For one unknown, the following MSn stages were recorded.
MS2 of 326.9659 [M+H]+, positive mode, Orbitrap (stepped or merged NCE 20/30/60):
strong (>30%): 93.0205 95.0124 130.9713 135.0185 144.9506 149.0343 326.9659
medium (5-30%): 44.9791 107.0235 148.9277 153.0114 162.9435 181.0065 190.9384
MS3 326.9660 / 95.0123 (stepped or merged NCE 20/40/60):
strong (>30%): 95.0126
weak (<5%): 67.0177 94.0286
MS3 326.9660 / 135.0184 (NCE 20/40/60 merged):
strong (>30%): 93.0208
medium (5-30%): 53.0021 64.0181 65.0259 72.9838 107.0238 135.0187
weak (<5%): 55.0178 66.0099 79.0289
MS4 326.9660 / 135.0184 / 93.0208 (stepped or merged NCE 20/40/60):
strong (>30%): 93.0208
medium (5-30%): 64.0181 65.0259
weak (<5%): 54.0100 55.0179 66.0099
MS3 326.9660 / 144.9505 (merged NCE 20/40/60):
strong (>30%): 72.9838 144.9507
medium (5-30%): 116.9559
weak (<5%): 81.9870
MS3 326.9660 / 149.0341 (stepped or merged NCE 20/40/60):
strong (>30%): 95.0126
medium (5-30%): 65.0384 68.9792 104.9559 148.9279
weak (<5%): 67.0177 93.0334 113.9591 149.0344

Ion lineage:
C12H8ClN2O3S2+, minus C6H5ClOS2 gives C6H3N2O2+, minus CNO gives C5H3NO+
C12H8ClN2O3S2+, minus C7H6N2O2S gives C5H2ClOS+
- Neutral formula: C12H7ClN2O3S2
- Suggested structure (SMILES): O=C(CSc1nnc(-c2ccco2)o1)c1ccc(Cl)s1
